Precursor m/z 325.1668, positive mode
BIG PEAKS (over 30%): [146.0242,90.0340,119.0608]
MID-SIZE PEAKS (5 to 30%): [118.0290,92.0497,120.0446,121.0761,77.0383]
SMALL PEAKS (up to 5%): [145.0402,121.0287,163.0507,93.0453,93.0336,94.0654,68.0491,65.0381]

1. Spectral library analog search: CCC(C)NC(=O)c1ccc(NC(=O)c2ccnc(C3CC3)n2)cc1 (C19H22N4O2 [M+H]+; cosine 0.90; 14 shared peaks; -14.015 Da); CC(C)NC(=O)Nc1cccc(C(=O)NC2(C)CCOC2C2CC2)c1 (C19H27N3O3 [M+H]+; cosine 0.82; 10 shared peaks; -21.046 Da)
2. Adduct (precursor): [M+H]+
3. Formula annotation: C18H20N4O2
4. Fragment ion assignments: 146.0242 C8H4NO2+, 119.0608 C7H7N2+, 90.0340 C6H4N+
5. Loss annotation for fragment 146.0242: C10H17N3
6. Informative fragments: 77.0383 = phenyl
7. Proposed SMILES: CCCNC(=O)c1ccc(NC(=O)c2ccnc(C3CC3)n2)cc1
8. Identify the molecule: 2-cyclopropyl-N-[4-(propylcarbamoyl)phenyl]pyrimidine-4-carboxamide
9. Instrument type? Bruker timsTOF Pro 2
10. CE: 60 eV
11. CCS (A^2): 190.2
